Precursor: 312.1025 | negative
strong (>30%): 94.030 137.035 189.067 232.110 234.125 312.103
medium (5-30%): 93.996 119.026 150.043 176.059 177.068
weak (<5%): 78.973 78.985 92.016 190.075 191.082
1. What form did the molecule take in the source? [M-H]-
2. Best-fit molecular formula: C13H19N3O4S
3. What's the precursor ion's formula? C13H18N3O4S-
4. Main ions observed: 234.125 C12H16N3O2-; 189.067 C10H9N2O2-; 94.030 C5H4NO-
5. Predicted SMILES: c1(O)ncccc1C(=O)NCC1CCN(S(C)(=O)=O)CC1
6. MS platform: Bruker timsTOF Pro 2
7. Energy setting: 40 eV
8. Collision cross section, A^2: 167.1
